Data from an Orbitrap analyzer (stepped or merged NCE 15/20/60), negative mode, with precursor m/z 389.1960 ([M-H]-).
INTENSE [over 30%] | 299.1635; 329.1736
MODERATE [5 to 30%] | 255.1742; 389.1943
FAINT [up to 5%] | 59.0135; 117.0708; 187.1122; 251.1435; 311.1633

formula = C22H30O6
groups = carboxylic acid; ester; alcohol; furan
smiles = CC(=O)OC1C=C(C(=O)O)C2(CO)CCC(C)C(C)(CCc3ccoc3)C2C1
reported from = Baccharis halimifolia
